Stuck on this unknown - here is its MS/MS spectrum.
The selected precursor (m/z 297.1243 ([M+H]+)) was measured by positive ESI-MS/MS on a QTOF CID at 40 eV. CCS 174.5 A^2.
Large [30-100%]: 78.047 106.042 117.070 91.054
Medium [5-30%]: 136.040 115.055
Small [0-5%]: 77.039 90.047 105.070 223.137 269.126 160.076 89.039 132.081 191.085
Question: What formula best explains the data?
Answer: C17H16N2O3
Question: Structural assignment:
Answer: O=C(NCc1ccc([N+](=O)[O-])cc1)C1(c2ccccc2)CC1
